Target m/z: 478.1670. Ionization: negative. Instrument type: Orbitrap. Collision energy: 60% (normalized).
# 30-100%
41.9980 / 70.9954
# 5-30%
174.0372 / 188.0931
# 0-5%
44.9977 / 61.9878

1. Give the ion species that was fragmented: [M+HCOO]-
2. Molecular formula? C22H23N7OS
3. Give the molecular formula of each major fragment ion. 41.9980 CNO-
4. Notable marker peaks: 41.9980 = cyanate
5. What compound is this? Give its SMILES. Cc1cc(C)n(-c2cc(NCCNC(=O)c3sc(-c4ccccc4)nc3C)ncn2)n1
